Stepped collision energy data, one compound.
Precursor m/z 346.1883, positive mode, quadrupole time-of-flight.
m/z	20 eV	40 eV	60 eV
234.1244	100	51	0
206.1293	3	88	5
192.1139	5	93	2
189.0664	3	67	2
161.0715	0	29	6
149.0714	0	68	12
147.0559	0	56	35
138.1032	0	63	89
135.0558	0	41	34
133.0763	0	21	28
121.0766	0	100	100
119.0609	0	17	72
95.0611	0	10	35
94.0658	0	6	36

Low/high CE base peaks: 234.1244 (C12H16N3O2+) / 121.0766 (C7H9N2+).
ADDUCT: [M+H]+
FORMULA: C17H23N5O3
SMILES: CCN1C(=O)CCC(C(=O)N(C)Cc2ccon2)C1c1cnn(C)c1
